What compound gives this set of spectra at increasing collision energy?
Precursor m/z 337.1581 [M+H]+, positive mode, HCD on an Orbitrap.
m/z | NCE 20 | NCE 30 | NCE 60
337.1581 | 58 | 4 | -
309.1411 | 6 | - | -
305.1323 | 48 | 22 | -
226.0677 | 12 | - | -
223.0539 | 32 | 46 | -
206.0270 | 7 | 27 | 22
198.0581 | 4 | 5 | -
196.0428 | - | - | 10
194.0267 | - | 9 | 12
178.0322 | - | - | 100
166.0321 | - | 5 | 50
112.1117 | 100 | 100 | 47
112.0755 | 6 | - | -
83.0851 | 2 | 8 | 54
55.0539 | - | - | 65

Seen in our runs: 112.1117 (C7H14N+) tops the low-energy scan, 178.0322 (C9H8NOS+) tops the high-energy scan.
FORMULA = C17H24N2O3S
SMILES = COC(=O)c1c(NC(=O)CNC2CCCCC2)sc2c1CCC2
NAME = methyl 2-{[(cyclohexylamino)acetyl]amino}-5,6-dihydro-4H-cyclopenta[b]thiophene-3-carboxylate
